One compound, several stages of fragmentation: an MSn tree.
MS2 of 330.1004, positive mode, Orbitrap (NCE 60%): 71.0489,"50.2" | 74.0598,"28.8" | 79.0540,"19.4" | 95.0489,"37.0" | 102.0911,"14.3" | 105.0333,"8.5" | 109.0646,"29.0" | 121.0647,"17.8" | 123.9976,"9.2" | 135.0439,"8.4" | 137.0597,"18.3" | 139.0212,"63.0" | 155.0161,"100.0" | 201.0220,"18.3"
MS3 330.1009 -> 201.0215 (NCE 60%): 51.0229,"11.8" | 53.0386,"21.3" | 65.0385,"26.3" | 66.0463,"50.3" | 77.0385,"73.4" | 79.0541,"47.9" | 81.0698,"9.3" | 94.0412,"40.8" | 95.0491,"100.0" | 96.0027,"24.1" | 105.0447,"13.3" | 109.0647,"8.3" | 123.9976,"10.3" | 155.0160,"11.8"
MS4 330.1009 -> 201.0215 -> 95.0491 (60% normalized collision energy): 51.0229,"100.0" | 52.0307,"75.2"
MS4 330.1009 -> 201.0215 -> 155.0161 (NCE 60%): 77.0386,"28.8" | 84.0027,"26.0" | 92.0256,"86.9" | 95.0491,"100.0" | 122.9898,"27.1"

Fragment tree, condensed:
C14H20NO6S+ -(C6H11NO2)-> C8H9O4S+ -(CH2O2)-> C7H7O2S+
Ionized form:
[M+H]+
Write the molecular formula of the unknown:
C14H19NO6S
Give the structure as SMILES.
COc1ccc(S(=O)(=O)N(C)C2CCOC2)c(CC(=O)O)c1
